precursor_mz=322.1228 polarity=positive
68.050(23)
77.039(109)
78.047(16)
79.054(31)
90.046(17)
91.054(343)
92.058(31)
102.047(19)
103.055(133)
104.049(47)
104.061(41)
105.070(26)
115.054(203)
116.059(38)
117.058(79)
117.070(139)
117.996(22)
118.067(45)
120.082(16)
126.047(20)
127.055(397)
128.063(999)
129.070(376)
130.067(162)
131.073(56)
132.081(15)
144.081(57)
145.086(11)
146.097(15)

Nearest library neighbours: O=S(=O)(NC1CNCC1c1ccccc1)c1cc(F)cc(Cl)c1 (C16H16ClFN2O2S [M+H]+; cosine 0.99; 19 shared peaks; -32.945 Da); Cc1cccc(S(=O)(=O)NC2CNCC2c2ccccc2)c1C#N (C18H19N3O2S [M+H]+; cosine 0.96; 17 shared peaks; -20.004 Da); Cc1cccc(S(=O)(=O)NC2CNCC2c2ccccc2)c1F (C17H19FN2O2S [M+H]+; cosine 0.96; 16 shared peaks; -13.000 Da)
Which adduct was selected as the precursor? [M+H]+
So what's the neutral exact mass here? 321.1147
Possible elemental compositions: C10H22F3N3OS2 (-0.4 ppm), C15H19N3O3S (+2.5 ppm), C14H24ClNO3S (-3.2 ppm), C12H23N3O3S2 (-8.0 ppm), C12H15N7O4 (-9.4 ppm); 52 CHNOPSFCl formulas within 10 ppm
Anyone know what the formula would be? C15H19N3O3S
Output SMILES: Cc1noc(C)c1S(=O)(=O)NC1CNCC1c1ccccc1
Instrument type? Bruker timsTOF Pro 2
CE: 60 eV
CCS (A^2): 174.5
